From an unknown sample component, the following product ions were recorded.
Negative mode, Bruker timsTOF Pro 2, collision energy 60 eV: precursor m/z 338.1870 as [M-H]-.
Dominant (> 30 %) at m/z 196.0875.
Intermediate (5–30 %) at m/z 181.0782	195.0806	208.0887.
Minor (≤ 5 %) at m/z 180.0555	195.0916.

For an [M-H]- ion, the uncharged species has mass 338.1870 + 1.0073 = 339.1943 Da.
formula_candidates=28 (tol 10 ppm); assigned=C20H25N3O2; error=-1.2 ppm; rdbe=10
Subformula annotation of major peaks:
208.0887 C13H10N3-, loss of C7H14O2
196.0875 C12H10N3-, loss of C8H14O2
195.0916 C13H11N2-, loss of C7H13NO2
181.0782 C12H9N2-, loss of C8H15NO2
Explained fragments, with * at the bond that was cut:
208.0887 *CNc1c(C#N)cnc2c(C)cc(C)cc12
196.0875 *Nc1c(C#N)cnc2c(C)cc(C)cc12
181.0782 *c1c(C#N)cnc2c(C)cc(C)cc12
Final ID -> O1CCC(CCO)(CNc2c(C#N)cnc3c(C)cc(C)cc23)CC1 | C20H25N3O2
